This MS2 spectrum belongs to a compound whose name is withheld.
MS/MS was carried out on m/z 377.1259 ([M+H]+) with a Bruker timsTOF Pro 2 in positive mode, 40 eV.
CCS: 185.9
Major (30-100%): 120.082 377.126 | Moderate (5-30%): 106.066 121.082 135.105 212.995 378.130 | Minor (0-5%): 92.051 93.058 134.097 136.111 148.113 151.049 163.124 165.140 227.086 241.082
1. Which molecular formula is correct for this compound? C15H19F3N4O2S
2. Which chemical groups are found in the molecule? sulfonamide, pyridine, pyrazole, trifluoromethyl
3. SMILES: CC(C)C(CNS(=O)(=O)c1cnn(CC(F)(F)F)c1)c1cccnc1
